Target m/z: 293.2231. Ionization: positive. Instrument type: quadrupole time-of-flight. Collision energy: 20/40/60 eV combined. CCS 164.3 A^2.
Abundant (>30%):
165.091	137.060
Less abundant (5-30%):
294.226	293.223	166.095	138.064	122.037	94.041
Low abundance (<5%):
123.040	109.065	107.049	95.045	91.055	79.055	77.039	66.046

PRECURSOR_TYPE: [M+H]+. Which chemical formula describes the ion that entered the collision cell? C17H29N2O2+. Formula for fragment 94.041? C6H6O+. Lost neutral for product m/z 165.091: C7H16N2. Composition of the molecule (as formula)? C17H28N2O2. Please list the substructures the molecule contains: methoxy; secondary amine; tertiary amine; benzene ring; piperidine. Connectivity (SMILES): CCOc1cc(CNCC2CCCN(C)C2)ccc1OC.
